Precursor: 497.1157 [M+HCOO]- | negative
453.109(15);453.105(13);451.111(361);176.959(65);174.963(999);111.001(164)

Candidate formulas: C21H25ClN2O5S (+0.5 ppm), C28H18F2N2S (+3.6 ppm), C15H30Cl2N2O7S (+5.4 ppm), C16H17FN8O7 (-6.5 ppm), C20H19F3N4O3S (+10.0 ppm); 327 CHNOPSFCl formulas within 10 ppm
Deduce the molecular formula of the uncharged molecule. C21H25ClN2O5S
Suggested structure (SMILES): C1CC(O)CCC1NC(=O)COc1ccc(N(C)S(=O)(=O)c2ccc(Cl)cc2)cc1
Which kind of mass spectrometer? Bruker timsTOF Pro 2
Which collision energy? stepped 20/40/60 eV
Collision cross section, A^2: 210.9
